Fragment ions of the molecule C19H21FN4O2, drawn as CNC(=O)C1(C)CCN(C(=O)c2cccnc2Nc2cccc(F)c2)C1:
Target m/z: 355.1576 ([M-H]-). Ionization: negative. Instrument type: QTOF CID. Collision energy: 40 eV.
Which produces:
high (above 30% of base peak) | 112.0758 [C6H10NO-] 187.0673 [C11H8FN2-]
mid (5-30%) | 128.0723 185.0503 [C11H6FN2-] 212.0642 [C12H7FN3-] 215.0610 230.0652 298.1364 [C17H17FN3O-] 355.1558 [C19H20FN4O2-]
low (below 5%) | 110.0410 [C6H5FN-] 159.0357 230.0747 [C12H9FN3O-]
